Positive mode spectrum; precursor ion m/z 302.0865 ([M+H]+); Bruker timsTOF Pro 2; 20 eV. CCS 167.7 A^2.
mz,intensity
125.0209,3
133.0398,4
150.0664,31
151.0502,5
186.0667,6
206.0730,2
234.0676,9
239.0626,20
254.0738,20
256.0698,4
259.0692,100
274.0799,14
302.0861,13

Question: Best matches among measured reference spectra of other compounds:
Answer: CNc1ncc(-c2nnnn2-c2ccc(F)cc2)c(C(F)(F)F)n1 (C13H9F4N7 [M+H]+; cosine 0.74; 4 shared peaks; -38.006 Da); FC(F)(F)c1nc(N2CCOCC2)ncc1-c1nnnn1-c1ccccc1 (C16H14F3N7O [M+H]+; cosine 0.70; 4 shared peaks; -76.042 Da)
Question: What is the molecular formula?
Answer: C11H10F3N5O2
Question: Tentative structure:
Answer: O=C(CCC(F)(F)F)Nc1ccc(-n2nn[nH]c2=O)cc1
